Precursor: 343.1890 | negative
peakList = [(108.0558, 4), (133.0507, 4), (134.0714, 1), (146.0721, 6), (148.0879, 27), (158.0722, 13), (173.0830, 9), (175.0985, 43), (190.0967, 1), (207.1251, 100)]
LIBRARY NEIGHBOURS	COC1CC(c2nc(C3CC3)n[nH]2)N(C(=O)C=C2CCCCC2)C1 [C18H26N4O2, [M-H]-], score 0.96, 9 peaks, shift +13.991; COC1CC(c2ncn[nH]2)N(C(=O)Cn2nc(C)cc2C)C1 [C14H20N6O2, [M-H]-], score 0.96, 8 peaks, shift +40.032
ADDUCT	[M-H]-
FORMULA	C17H24N6O2
PRECURSOR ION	C17H23N6O2-
FRAGMENTS	207.1251 C10H15N4O-; 175.0985 C9H11N4-; 173.0830 C9H9N4-; 158.0722 C9H8N3-; 148.0879 C8H10N3-
GROUPS	amide, methoxy, pyrrolidine, pyrazole
SMILES	COC1CC(c2nc(C3CC3)n[nH]2)N(C(=O)Cn2nc(C)cc2C)C1
INSTRUMENT	Bruker timsTOF Pro 2
COLLISION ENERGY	40 eV
CCS	199.9
